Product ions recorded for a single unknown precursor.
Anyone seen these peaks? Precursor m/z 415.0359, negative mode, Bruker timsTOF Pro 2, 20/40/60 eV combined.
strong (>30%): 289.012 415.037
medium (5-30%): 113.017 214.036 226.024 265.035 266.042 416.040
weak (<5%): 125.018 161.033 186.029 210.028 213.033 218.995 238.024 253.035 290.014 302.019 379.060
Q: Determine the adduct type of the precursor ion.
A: [M-H]-
Q: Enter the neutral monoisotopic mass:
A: 416.0434
Q: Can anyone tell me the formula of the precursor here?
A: C15H11ClF3N6OS-
Q: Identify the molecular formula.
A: C15H12ClF3N6OS
Q: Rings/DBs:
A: 11
Q: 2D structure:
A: c1(CCNc2cnn(-c3ccc(C(F)(F)F)cn3)c(=O)c2Cl)csc(N)n1
